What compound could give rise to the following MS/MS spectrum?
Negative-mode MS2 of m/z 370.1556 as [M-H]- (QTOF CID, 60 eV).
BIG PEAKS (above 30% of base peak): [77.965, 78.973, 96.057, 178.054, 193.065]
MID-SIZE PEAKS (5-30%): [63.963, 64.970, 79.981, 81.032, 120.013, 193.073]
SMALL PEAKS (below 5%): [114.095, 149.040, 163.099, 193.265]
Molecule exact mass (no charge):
371.1627
For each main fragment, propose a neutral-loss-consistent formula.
193.065 C6H13N2O3S-; 178.054 C6H12NO3S-; 96.057 C4H6N3-; 78.973 HNO2S-; 77.965 NO2S-
Loss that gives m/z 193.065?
C9H11N3O
Formula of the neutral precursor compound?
C15H25N5O4S
Substructures:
lactam, sulfonamide, morpholine, pyrazole
What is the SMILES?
CC1CN(S(=O)(=O)NC2CCCN(c3ccnn3C)C2=O)CC(C)O1
Identity:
2,6-dimethyl-N-[1-(1-methyl-1H-pyrazol-5-yl)-2-oxopiperidin-3-yl]morpholine-4-sulfonamide
